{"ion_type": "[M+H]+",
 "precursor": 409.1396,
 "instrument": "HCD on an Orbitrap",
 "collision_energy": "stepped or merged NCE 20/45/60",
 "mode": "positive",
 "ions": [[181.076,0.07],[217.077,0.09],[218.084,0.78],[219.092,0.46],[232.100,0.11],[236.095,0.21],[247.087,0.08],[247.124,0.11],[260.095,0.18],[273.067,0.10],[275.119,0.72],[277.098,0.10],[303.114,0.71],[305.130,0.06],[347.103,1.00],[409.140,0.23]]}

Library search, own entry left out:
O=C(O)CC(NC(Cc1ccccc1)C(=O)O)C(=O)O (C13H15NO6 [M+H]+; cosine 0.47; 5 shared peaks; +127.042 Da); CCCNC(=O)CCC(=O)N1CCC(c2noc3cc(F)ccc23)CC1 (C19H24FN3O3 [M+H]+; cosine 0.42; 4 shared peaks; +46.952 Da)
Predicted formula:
C22H20N2O6
Major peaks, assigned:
347.103 C20H15N2O4+, 303.114 C19H15N2O2+, 275.119 C18H15N2O+, 219.092 C15H11N2+, 218.084 C15H10N2+
Propose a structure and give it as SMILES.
CCC1(O)C(=O)OCc2c1cc1n(c2=O)C(OCCO)c2cc3ccccc3nc2-1
